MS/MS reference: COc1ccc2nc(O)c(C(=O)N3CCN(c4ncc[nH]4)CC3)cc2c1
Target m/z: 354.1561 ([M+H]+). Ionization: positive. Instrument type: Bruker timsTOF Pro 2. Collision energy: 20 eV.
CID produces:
152.069 (int. 999)
354.154 (int. 243)
337.128 (int. 127)
85.066 (int. 68)
175.094 (int. 66)
130.066 (int. 66)
158.061 (int. 47)
326.138 (int. 42)
309.125 (int. 41)
132.082 (int. 40)
177.066 (int. 40)
337.151 (int. 38)
174.058 (int. 36)
297.114 (int. 35)
162.110 (int. 33)
326.154 (int. 32)
338.135 (int. 32)
